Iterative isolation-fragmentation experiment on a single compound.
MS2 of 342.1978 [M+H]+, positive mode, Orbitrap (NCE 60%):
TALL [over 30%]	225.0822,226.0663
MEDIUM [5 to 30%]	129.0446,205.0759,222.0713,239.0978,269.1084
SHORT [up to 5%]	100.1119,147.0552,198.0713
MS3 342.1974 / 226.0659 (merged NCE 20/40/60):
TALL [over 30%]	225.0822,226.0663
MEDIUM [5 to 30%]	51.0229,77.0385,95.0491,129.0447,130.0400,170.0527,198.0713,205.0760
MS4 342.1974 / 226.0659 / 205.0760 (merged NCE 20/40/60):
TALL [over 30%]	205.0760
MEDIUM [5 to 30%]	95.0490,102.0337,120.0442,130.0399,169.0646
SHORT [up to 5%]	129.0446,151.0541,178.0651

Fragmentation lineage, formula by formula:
C20H25FN3O+, minus C6H16N2 gives C14H9FNO+
Formula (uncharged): C20H24FN3O
Putative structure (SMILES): CCN(CC)CCN1C(=O)c2ccccc2NC1c1cccc(F)c1
